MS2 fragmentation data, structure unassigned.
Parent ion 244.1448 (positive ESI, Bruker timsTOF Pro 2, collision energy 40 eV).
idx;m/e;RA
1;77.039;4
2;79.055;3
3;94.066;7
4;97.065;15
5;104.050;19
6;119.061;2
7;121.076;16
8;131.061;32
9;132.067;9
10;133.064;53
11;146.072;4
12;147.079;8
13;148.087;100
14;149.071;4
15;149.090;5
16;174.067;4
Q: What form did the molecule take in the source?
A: [M+H]+
Q: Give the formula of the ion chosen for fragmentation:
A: C14H18N3O+
Q: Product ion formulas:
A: 174.067 C9H8N3O+, 148.087 C8H10N3+, 146.072 C8H8N3+, 131.061 C8H7N2+, 97.065 C6H9O+, 94.066 C6H8N+, 77.039 C6H5+
Q: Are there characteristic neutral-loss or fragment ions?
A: 77.039 = phenyl
Q: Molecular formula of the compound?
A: C14H17N3O
Q: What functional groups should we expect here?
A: amide; benzene ring; pyrazole
Q: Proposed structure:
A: Cc1cc(NC(=O)C2CC2(C)C)cc2[nH]ncc12
